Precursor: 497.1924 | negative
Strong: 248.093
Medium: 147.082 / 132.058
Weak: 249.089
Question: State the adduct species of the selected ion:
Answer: [2M-H]-
Question: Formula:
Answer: C13H15NO4
Question: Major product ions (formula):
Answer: 248.093 C13H14NO4-; 147.082 C10H11O-; 132.058 C9H8O-
Question: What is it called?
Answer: 2-(4-methoxyphenyl)-1-methyl-5-oxopyrrolidine-3-carboxylic acid
Question: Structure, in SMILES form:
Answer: O=C1CC(C(=O)O)C(c2ccc(OC)cc2)N1C
Question: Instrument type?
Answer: Bruker timsTOF Pro 2
Question: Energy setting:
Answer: 40 eV
Question: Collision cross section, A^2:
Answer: 231.7
